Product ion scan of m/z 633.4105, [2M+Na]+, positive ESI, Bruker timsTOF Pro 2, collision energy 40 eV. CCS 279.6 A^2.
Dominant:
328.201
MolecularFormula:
C17H27N3O2
Fragmentation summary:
328.201 C17H27N3NaO2+
